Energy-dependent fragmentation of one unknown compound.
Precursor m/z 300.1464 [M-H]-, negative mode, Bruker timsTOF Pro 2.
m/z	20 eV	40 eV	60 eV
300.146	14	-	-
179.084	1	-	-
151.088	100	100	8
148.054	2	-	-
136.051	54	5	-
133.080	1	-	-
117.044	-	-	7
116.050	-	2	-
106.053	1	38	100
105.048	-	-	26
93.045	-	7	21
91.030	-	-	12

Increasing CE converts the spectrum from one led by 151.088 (C8H11N2O-) to one led by 106.053 (C6H6N2-).
FRAGMENTS	151.088 C8H11N2O-, 136.051 C6H6N3O-, 106.053 C6H6N2-, 93.045 C5H5N2-, 91.030 C5H3N2-
FORMULA	C15H19N5O2
SMILES	Cc1ncncc1C(=O)NCC1CCCOC1c1cn[nH]c1
